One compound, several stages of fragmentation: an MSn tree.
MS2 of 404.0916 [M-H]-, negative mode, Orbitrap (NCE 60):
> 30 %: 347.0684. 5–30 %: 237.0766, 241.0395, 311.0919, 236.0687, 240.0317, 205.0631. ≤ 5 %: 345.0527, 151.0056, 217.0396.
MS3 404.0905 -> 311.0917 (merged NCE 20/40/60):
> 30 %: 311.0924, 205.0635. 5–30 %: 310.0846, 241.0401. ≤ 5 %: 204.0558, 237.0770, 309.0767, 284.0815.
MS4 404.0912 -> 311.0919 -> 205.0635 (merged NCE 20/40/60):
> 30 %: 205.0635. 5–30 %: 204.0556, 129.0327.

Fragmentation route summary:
C21H15ClN5O2- -(C2H4ClNO)-> C19H11N4O- -(C6H4NO)-> C13H7N3-
Which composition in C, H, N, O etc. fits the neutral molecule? C21H16ClN5O2. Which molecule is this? 4-{2-[(4-CHLOROPHENYL)AMINO]-1H-1,3-BENZODIAZOLE-5-CARBONYL}-N-METHYLPYRIDINE-2-CARBOXAMIDE. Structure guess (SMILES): O=C(NC)c1cc(C(=O)c2ccc3nc(Nc4ccc(Cl)cc4)[nH]c3c2)ccn1.
